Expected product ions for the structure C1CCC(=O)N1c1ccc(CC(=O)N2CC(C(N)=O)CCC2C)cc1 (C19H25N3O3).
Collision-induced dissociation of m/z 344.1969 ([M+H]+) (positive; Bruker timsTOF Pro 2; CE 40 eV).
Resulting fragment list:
m=98.0969 i=0.300
m=106.0648 i=0.113
m=114.0918 i=0.154
m=125.1092 i=0.032
m=126.0919 i=0.437
m=131.0860 i=0.029
m=143.1177 i=0.250
m=174.0920 i=1.000
m=175.1001 i=0.024
m=186.1266 i=0.024
m=202.0871 i=0.147
m=299.1770 i=0.023
